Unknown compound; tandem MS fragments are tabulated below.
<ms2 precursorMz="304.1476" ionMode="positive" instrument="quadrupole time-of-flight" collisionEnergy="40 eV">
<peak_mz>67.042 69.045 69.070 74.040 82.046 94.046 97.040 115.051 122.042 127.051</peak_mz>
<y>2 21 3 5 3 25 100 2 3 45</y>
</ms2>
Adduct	[M+H]+
Formula	C13H19F2N3O3
Smiles	Cc1noc(COCC(=O)N(CC(F)F)CC2CCC2)n1
